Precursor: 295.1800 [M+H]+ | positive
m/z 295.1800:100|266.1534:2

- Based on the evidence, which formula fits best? C19H22N2O
- Suggested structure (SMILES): CCC12CCCN3CCc4c(n(c5ccccc45)C(=O)C1)C32
- Compound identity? eburnamonine
- What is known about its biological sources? Kopsia griffithii, Kopsia pauciflora, Kopsia larutensis and others
- Instrument: Orbitrap ID-X
- Energy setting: 20% (normalized)
